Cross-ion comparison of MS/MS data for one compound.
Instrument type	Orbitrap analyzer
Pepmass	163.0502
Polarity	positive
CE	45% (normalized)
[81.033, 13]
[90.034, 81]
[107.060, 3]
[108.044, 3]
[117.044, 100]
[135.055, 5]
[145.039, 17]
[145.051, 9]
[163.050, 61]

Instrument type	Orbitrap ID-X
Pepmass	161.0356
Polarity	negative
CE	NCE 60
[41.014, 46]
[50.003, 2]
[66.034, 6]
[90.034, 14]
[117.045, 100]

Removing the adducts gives 162.0429 from 163.0502 as [M+H]+; 162.0429 from 161.0356 as [M-H]-.
- Which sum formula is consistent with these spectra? C8H6N2O2
- What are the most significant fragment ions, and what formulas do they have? from the [M-H]- precursor, 117.045 C7H5N2-
- Compound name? 1H-Indazole-7-carboxylic acid
- What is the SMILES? O=C(O)c1cccc2cn[nH]c12
